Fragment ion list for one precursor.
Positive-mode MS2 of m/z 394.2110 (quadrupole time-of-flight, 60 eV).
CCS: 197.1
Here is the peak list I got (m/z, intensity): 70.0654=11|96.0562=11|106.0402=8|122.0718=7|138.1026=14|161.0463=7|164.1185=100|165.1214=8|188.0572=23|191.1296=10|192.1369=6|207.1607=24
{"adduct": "[M+H]+", "formula": "C19H23N9O", "smiles": "CC1c2nnc(C3CCCC3)n2CCN1C(=O)Nc1cnn(-c2ncccn2)c1"}
